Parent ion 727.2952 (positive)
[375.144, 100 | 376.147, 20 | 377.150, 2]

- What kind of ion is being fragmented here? [2M+Na]+
- What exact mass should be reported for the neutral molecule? 352.1535
- Deduce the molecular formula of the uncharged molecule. C19H20N4O3
- Fragment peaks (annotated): 375.144 C19H20N4NaO3+
- Instrument: Bruker timsTOF Pro 2
- Energy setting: stepped 20/40/60 eV
- Collision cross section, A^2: 262.7
